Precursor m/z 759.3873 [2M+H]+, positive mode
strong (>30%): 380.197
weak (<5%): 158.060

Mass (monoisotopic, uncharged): 379.1896
Formula: C22H25N3O3
Assign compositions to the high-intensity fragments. 380.197 C22H26N3O3+; 158.060 C10H8NO+
RDBE: 12
Putative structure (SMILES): Cc1cc(C(=O)NC2CCN(C(=O)c3cn(C)c4ccccc34)CC2)c(C)o1
Instrument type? Bruker timsTOF Pro 2
CE: 20 eV
Collision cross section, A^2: 284.8
